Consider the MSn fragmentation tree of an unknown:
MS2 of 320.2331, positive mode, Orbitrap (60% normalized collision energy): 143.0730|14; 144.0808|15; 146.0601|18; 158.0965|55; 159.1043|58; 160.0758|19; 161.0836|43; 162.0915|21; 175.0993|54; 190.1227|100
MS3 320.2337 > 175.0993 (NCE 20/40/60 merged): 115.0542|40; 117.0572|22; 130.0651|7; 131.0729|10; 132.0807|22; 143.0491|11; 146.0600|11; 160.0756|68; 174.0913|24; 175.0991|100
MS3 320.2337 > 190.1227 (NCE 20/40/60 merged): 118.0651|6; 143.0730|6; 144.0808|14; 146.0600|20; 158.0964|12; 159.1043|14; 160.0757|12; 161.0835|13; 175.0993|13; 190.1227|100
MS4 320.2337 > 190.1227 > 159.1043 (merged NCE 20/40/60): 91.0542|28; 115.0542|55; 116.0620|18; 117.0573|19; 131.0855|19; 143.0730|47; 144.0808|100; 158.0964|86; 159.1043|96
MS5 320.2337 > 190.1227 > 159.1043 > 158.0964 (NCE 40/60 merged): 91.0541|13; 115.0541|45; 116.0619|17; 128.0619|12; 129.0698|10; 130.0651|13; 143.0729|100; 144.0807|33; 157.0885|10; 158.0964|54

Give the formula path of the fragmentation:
C18H30N3O2+ -(C7H17N2O)-> C11H13NO+
C18H30N3O2+ -(C6H14N2O)-> C12H16NO+ -(CH3O)-> C11H13N+ -(H)-> C11H12N+
1. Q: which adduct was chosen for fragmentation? [M+H]+
2. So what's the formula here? C18H29N3O2
3. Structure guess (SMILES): COc1c(N)ccc2c1CCCC(N1CCN(CCO)CC1)C2
